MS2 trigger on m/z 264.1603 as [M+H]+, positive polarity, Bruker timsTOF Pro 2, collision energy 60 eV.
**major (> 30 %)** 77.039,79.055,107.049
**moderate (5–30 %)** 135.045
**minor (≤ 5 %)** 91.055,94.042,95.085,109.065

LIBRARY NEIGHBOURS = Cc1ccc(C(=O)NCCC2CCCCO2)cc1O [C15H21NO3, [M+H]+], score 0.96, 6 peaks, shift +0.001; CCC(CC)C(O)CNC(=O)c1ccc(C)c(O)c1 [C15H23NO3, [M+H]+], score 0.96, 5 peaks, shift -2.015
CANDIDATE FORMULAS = C12H22FNO4 (-1.0 ppm), C15H21NO3 (+3.3 ppm), C13H18FN5 (-6.1 ppm), C9H22N5O2P (+7.3 ppm); 9 CHNOPSFCl formulas within 10 ppm
FORMULA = C15H21NO3
PRECURSOR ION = C15H22NO3+
SMILES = Cc1ccc(C(=O)NCC(O)C2CCCC2)cc1O
